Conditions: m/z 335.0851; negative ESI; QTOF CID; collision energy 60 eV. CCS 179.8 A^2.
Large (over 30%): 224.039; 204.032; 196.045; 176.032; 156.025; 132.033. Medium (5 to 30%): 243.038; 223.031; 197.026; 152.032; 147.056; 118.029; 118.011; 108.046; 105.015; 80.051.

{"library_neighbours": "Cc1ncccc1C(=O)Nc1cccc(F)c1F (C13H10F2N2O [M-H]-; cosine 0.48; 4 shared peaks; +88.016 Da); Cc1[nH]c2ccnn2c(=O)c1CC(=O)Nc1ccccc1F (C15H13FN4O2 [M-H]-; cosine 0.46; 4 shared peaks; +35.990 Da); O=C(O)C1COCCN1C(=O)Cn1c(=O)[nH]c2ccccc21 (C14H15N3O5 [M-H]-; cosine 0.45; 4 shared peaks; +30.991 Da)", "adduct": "[M-H]-", "neutral_mass": "336.0922", "formula": "C16H14F2N2O4", "precursor_ion": "C16H13F2N2O4-", "smiles": "COC(=O)C(NC(=O)c1ccn(C)c(=O)c1)c1cc(F)ccc1F"}
